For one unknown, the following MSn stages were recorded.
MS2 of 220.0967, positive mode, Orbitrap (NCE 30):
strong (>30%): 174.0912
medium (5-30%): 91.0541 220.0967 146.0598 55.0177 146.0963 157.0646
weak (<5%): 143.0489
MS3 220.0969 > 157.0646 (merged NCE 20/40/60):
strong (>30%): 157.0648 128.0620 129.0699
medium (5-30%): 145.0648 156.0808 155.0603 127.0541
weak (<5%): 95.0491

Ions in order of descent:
C12H14NO3+ -(CH5NO2)-> C11H9O+
1. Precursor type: [M+H]+
2. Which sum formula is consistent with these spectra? C12H13NO3
3. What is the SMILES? O=C1CCC(C(=O)O)(c2ccccc2)CN1
